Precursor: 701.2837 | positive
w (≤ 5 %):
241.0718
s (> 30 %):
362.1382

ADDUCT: [2M+Na]+
FORMULA: C20H21NO4
INSTRUMENT: Bruker timsTOF Pro 2
COLLISION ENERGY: 20/40/60 eV combined
CCS: 266.8
